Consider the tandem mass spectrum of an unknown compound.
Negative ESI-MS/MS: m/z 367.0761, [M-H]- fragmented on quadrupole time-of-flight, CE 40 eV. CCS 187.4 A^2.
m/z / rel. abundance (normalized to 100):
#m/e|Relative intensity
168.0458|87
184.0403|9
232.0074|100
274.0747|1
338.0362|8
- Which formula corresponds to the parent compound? C19H16N2O4S
- Tentative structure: c1cc(NS(=O)(=O)c2ccc3c4c(cccc24)C(=O)N3)ccc1OCC
